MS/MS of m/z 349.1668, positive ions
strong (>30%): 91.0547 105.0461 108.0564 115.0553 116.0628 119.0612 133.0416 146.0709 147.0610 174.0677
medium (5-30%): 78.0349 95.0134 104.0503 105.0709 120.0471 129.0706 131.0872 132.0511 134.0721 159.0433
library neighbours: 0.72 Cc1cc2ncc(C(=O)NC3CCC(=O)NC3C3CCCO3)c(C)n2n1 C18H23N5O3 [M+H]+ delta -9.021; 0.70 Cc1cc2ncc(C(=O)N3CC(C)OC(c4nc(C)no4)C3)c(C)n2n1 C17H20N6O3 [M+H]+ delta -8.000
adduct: [M+H]+
formula: C20H20N4O2
precursor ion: C20H21N4O2+
fragments: 174.0677 C9H8N3O+, 146.0709 C8H8N3+, 116.0628 C9H8+, 105.0461 C6H5N2+, 91.0547 C7H7+
rdbe: 13
smiles: Cc1ccc(C2CC2NC(=O)c2ccc(=O)n(-c3cnn(C)c3)c2)cc1
instrument: Bruker timsTOF Pro 2
collision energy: 60 eV
ccs: 182.3
